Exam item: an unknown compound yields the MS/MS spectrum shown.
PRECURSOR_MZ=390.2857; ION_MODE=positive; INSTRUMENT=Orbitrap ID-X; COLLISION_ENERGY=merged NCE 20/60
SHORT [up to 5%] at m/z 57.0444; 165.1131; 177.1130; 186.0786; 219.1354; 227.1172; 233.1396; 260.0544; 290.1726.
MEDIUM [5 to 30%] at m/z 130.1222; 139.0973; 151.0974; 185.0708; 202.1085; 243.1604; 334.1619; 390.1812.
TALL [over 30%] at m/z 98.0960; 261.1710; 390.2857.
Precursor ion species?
[M+H]+
Give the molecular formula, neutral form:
C21H35N5O2
Top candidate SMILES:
CCNc1cc(N2CCC(CCC(=O)N3CCC(COC)CC3)CC2)ncn1
Assigned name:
3-{1-[6-(ETHYLAMINO)PYRIMIDIN-4-YL]PIPERIDIN-4-YL}-1-[4-(METHOXYMETHYL)PIPERIDIN-1-YL]PROPAN-1-ONE
